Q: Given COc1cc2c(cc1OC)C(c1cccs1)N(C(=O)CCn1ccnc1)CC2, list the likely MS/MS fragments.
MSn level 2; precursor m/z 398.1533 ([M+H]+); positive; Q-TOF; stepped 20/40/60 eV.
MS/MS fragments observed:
398.154:100 330.117:44 225.092:30 218.118:22 259.080:20 226.099:18 228.061:16 190.087:10 213.038:9 211.076:7 182.073:6 175.068:5.
